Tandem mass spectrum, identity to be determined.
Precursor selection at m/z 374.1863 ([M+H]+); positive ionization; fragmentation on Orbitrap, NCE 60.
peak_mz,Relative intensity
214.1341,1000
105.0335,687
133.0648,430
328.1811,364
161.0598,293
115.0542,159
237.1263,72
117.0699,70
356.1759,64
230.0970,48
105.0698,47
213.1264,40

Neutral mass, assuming [M+H]+: 374.1863 - 1.0073 = 373.1790 Da.
Neutral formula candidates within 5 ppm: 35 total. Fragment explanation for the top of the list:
C23H23N3O2 0.0 ppm, 100%
C14H25FN7O2P -0.3 ppm, 100%
C13H21F2N9O2 +1.1 ppm, 100%
C20H24FN3O3 -3.1 ppm, 85%
C18H23F4N3O +3.5 ppm, 77%
Coverage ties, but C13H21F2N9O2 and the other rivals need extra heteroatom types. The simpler C23H23N3O2 is right (0.0 ppm; RDBE 14).
Interpreting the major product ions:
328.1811 C22H22N3+, loss of CH2O2
214.1341 C13H16N3+, loss of C10H8O2
161.0598 C10H9O2+, loss of C13H15N3
133.0648 C9H9O+, loss of C14H15N3O
117.0699 C9H9+, loss of C14H15N3O2
115.0542 C9H7+, loss of C14H17N3O2
105.0335 C7H5O+, loss of C16H19N3O; benzoyl
Assign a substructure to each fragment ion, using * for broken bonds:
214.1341 *Nc1ccccc1-c1cn2c(n1)CCCC2
161.0598 *C(=O)CCC(=O)c1ccccc1
133.0648 *CCC(=O)c1ccccc1
105.0335 *C(=O)c1ccccc1
Best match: c1(NC(=O)CCC(=O)c2ccccc2)ccccc1-c1cn2c(n1)CCCC2 [C23H23N3O2]
